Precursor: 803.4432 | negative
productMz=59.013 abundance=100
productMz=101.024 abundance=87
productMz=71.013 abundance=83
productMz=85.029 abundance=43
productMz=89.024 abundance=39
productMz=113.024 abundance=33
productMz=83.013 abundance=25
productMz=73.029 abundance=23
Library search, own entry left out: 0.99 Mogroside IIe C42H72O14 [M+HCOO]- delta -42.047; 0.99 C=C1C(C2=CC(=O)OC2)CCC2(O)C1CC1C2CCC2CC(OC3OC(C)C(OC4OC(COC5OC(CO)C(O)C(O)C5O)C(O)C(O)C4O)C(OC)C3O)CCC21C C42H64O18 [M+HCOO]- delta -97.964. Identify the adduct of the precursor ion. [M+HCOO]-. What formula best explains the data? C39H66O14. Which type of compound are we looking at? Lipids and lipid-like molecules / Steroids and steroid derivatives. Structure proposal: CC(C)CCC1(O)OC2C(O)C3C4CCC5CC(OC6OC(CO)C(O)C(O)C6OC6OC(CO)C(O)C(O)C6O)CCC5(C)C4CCC3(C)C2C1C. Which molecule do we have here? Anemarrhenasaponin I. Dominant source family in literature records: Asparagaceae. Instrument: Orbitrap ID-X. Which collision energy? NCE 60.
